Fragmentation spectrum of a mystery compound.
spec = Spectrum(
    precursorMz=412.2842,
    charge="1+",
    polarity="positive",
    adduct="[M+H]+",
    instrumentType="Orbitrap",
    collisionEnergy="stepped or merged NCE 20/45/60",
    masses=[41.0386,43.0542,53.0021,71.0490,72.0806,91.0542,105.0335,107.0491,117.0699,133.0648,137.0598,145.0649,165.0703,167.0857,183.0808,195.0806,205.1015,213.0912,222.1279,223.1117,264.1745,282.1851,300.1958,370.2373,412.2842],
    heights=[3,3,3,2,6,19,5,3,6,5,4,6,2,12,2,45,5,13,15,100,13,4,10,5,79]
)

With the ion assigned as [M+H]+, the free molecule has mass 412.2842 - 1.0073 = 411.2769.
Candidate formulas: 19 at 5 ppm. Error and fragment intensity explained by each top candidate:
C26H37NO3 -1.0 ppm, 98%
C21H38ClN5O +1.1 ppm, 28%
C17H39FN5O3P -1.3 ppm, 47%
C20H38N5O2P +1.5 ppm, 25%
C19H37N7OS -2.7 ppm, 29%
Taking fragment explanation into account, C26H37NO3 ranks highest (-1.0 ppm; RDBE 9).
Explained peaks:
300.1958 C19H26NO2+, loss of C7H12O
264.1745 C19H22N+, loss of C7H16O3
223.1117 C16H15O+, loss of C10H23NO2
213.0912 C14H13O2+, loss of C12H25NO
195.0806 C14H11O+, loss of C12H27NO2
167.0857 C13H11+, loss of C13H27NO3
91.0542 C7H7+, loss of C19H31NO3; benzyl/tropylium
Bond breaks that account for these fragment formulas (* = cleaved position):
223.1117 *CCC(c1ccccc1)c1cc(CO)ccc1*
213.0912 *Oc1ccc(CO)cc1C(*)c1ccccc1
195.0806 *c1ccc(CO)cc1C(*)c1ccccc1
91.0542 *C(*)c1ccccc1
Class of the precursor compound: Benzene and substituted derivatives / Diphenylmethanes
Identified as Fesoterodine (C26H37NO3); SMILES: CC(C)C(=O)Oc1ccc(CO)cc1C(CCN(C(C)C)C(C)C)c1ccccc1
